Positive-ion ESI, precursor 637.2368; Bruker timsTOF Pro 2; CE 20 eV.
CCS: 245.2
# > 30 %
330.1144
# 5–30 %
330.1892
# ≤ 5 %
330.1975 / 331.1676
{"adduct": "[2M+Na]+", "formula": "C16H21NO3S", "fragments": "330.1144 C16H21NNaO3S+"}
